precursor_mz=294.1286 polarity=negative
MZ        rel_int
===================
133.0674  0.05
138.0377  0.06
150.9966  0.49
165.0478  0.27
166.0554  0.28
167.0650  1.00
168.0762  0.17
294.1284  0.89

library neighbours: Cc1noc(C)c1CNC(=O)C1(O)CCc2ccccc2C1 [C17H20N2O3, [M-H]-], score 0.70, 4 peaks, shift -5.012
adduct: [M-H]-
neutral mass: 295.1354
formula: C14H21N3O2S
precursor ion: C14H20N3O2S-
fragments: 167.0650 C8H11N2S-, 166.0554 C8H10N2S-, 150.9966 C6H3N2OS-
smiles: CC1CCc2nc(NC(=O)N3CCC(O)CC3)sc2C1
name: 4-hydroxy-N-(6-methyl-4,5,6,7-tetrahydro-1,3-benzothiazol-2-yl)piperidine-1-carboxamide
instrument: Bruker timsTOF Pro 2
collision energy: 40 eV
ccs: 178.3
